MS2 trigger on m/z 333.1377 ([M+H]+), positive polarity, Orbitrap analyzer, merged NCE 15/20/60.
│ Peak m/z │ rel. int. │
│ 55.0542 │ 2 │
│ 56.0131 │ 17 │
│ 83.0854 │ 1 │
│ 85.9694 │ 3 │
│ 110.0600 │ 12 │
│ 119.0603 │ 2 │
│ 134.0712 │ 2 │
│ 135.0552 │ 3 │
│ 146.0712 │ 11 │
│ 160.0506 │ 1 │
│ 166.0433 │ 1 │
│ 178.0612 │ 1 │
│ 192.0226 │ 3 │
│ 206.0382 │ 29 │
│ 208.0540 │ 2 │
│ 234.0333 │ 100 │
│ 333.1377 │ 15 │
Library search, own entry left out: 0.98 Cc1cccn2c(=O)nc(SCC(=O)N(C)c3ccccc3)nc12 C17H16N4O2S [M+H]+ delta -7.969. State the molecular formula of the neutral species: C16H20N4O2S. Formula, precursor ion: C16H21N4O2S+. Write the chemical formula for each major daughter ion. 234.0333 C10H8N3O2S+, 206.0382 C9H8N3OS+, 56.0131 C2H2NO+. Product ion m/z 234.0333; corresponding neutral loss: C6H13N. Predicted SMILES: c12nc(SCC(=O)NC3CCCCC3)nc(=O)n1cccc2C.
